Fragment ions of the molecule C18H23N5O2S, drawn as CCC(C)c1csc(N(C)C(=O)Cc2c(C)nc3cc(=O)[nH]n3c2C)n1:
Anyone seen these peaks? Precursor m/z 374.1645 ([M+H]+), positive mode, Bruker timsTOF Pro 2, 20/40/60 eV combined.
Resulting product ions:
	374.1657 , 14
	204.0777 , 100
	176.0826 , 38
	171.0959 , 78
	149.0718 , 2
	148.0878 , 7
	142.0567 , 8
	141.0489 , 7
	121.0770 , 4
	92.0504 , 2
